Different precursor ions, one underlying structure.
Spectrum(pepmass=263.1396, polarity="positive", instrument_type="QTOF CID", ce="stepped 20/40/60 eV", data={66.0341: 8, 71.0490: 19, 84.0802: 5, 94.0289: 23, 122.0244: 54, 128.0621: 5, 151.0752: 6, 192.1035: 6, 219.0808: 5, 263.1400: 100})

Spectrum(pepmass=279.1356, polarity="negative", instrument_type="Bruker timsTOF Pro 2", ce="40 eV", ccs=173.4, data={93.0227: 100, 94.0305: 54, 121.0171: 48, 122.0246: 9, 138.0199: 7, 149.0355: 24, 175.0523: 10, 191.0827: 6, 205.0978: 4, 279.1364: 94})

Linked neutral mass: 280.1429 from 263.1396 as [M+H-H2O]+; 280.1429 from 279.1356 as [M-H]-
Q: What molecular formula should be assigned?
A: C14H20N2O4
Q: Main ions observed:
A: from the [M-H]- precursor, 175.0523 C9H7N2O2-, 149.0355 C7H5N2O2-, 121.0171 C6H3NO2-, 94.0305 C5H4NO-, 93.0227 C5H3NO-
Q: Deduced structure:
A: C(OC)C1CN(C(=O)c2ccc(O)nc2)CC(C)(C)O1
